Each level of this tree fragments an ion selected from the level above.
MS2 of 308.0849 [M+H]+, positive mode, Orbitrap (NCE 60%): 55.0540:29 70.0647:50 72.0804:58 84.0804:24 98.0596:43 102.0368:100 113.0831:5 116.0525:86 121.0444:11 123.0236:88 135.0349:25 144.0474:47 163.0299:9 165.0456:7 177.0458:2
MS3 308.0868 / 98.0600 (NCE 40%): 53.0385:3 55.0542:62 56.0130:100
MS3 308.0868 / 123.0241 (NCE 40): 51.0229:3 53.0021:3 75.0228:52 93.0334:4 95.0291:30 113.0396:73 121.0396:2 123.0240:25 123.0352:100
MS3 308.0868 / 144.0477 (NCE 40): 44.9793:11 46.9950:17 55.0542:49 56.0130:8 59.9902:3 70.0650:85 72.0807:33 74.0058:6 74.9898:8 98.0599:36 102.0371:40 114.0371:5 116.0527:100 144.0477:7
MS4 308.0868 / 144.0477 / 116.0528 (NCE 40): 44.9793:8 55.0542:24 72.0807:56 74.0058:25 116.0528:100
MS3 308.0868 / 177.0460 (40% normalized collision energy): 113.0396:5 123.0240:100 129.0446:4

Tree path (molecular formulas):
C14H15FN3O2S+, minus C9H7FN2OS gives C5H8NO+
C14H15FN3O2S+, minus C8H5FN2O gives C6H10NOS+, minus CO gives C5H10NS+
Candidate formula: C14H14FN3O2S. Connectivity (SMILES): O=C(CSc1nnc(-c2ccccc2F)o1)N1CCCC1.
